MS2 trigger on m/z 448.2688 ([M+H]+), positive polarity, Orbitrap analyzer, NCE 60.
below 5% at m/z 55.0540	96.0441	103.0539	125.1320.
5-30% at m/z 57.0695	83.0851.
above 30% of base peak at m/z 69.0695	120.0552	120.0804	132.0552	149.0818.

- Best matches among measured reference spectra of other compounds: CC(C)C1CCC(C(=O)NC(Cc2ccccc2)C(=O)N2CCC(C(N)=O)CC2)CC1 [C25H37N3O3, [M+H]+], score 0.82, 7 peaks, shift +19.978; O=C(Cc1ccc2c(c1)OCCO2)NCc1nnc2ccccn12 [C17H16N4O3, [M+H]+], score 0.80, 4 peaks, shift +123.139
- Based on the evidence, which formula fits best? C26H33N5O2
- Substructure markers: 120.0804 = phenylalanine immonium, 57.0695 = butyl cation
- Structural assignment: CC(C)C1CCC(C(=O)NC(Cc2ccccc2)C(=O)NCc2nnc3ccccn23)CC1
